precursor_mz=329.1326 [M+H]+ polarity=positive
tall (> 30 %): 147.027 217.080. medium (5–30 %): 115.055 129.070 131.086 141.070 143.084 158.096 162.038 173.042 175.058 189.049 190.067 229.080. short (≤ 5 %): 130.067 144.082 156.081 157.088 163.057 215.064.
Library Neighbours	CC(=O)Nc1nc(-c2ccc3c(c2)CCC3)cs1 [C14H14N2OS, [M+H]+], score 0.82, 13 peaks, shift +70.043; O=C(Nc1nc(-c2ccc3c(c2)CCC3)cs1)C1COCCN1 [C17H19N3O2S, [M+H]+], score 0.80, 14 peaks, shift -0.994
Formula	C18H20N2O2S
Precursor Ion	C18H21N2O2S+
Smiles	O=C(Nc1nc(-c2ccc3c(c2)CCC3)cs1)C1CCCOC1
Name	N-[4-(2,3-dihydro-1H-inden-5-yl)-1,3-thiazol-2-yl]oxane-3-carboxamide
Instrument	Bruker timsTOF Pro 2
Collision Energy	60 eV
Ccs	183.8
